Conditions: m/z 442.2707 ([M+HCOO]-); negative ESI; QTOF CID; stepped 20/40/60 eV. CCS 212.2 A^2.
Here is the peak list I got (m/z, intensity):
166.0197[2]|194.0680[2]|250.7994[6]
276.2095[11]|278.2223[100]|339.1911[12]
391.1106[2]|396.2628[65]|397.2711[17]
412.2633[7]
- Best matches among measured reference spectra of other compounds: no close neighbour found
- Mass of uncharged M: 397.2729
- Which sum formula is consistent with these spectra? C24H35N3O2
- Which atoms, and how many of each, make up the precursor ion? C25H36N3O4-
- Translate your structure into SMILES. CC(NC(=O)C1CCCN1C(=O)Cc1ccccc1)C1CCCN(C2CCC2)C1
